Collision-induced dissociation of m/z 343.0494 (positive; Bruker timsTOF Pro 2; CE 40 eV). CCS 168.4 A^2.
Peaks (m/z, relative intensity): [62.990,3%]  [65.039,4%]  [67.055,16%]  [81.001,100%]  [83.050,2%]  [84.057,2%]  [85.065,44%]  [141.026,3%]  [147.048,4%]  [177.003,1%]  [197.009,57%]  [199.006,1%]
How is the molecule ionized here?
[M+H]+
Formula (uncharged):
C12H14ClF3N2O2S
Which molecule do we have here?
3-chloro-N-[1-(1-methanesulfonylcyclopropyl)ethyl]-5-(trifluoromethyl)pyridin-2-amine
In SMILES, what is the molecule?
CC(Nc1ncc(C(F)(F)F)cc1Cl)C1(S(C)(=O)=O)CC1
